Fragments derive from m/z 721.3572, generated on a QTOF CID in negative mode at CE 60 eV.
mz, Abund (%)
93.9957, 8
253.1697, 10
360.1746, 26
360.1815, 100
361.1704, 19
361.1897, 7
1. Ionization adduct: [2M-H]-
2. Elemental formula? C19H27N3O2S
3. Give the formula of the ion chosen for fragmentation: C38H53N6O4S2-
4. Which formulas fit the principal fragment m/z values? 93.9957 CH4NO2S-
5. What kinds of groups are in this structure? sulfonamide; benzene ring; pyridine; piperidine
6. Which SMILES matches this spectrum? CCCc1ccc2nccc(N3CCCC(CNS(C)(=O)=O)C3)c2c1
7. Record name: N-{[1-(6-propylquinolin-4-yl)piperidin-3-yl]methyl}methanesulfonamide
